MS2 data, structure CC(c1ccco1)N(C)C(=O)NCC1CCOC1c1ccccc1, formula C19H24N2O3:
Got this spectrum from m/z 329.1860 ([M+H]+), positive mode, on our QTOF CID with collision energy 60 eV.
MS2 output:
[
95.0496 100.0
67.0545 13.6
128.0621 7.6
65.0387 4.3
81.0333 2.3
91.0543 2.1
]
